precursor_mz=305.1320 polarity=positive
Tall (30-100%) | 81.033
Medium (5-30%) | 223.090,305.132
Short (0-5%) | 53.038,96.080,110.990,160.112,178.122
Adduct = [M+H]+
Neutral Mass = 304.1245
Candidate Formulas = C14H14F2N6 (-0.3 ppm), C16H20N2O2S (+0.6 ppm), C13H21FN2O3S (-3.2 ppm), C10H23Cl2FN4O (+4.7 ppm); 22 CHNOPSFCl formulas within 5 ppm
Formula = C16H20N2O2S
Precursor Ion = C16H21N2O2S+
Rdbe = 8
Smiles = O=C(NCC1CCN(Cc2ccco2)CC1)c1cccs1
Instrument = Orbitrap ID-X
Collision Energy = NCE 30%
